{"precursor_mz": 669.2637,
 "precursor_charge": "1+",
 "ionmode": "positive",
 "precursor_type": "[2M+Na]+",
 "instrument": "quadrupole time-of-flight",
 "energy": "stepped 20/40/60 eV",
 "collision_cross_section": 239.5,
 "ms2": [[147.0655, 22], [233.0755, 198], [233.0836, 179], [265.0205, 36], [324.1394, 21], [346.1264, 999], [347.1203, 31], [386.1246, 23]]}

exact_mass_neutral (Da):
323.1369
What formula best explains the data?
C16H21NO6
Report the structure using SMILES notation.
COc1cccc(COC(C)C(=O)N2CCOCC2C(=O)O)c1
